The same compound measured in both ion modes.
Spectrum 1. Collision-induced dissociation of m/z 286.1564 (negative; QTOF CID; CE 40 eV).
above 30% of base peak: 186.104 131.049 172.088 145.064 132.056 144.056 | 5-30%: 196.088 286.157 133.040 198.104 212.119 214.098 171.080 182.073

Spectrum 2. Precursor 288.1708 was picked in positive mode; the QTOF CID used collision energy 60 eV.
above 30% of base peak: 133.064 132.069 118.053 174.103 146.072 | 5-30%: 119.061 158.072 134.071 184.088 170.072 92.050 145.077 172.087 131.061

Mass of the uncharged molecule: 287.1637 from 286.1564 as [M-H]-, 287.1635 from 288.1708 as [M+H]+.
1. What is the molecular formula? C16H21N3O2
2. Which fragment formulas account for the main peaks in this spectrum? from the [M+H]+ precursor, 174.103 C10H12N3+, 158.072 C9H8N3+, 146.072 C8H8N3+, 119.061 C7H7N2+, 118.053 C7H6N2+
3. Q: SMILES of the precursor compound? CC1CN(c2nc3ccccc3[nH]2)CC2(CCCOC2)O1
